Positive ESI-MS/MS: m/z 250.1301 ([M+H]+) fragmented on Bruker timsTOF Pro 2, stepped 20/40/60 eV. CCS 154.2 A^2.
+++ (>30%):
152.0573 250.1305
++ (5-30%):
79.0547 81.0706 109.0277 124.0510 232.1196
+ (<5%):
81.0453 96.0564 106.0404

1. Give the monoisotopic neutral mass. 249.1226
2. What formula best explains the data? C11H15N5O2
3. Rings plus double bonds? 7
4. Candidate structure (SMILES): Cn1nnc2c(=O)n(CC3(O)CCCC3)cnc21
